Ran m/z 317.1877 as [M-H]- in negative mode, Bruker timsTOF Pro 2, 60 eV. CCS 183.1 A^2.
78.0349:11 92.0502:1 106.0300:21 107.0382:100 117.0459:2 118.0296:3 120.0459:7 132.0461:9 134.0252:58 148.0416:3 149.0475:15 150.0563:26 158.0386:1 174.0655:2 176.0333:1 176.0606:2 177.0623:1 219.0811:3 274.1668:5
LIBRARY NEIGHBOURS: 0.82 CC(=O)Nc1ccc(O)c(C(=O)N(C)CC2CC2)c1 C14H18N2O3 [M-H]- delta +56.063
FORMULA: C18H26N2O3
FRAGMENTS: 150.0563 C8H8NO2-; 149.0475 C8H7NO2-; 134.0252 C7H4NO2-; 107.0382 C6H5NO-; 106.0300 C6H4NO-
GROUPS: amide, phenol, benzene ring, pyrrolidine
SMILES: CC(=O)Nc1ccc(O)c(C(=O)N2CCCC2CCC(C)C)c1
